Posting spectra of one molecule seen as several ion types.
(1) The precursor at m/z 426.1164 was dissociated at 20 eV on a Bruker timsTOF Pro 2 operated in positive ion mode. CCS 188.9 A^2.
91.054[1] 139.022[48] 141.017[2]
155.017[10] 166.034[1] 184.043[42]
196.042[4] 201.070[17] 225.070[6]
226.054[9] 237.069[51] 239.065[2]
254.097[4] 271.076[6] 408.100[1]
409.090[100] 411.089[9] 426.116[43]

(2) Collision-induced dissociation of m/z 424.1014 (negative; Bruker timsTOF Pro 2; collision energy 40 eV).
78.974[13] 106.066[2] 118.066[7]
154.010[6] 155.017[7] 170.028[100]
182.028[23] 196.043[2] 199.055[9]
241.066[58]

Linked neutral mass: 425.1091 from 426.1164 as [M+H]+; 425.1087 from 424.1014 as [M-H]-
Q: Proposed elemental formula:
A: C18H23N3O5S2
Q: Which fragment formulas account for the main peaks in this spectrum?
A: from the [M+H]+ precursor, 409.090 C18H21N2O5S2+; 237.069 C11H13N2O2S+; 184.043 C8H10NO2S+; 155.017 C7H7O2S+; 139.022 C7H7OS+
Q: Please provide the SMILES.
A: Cc1ccc(S(=O)(=O)NCCC(=O)NCCc2ccc(S(N)(=O)=O)cc2)cc1
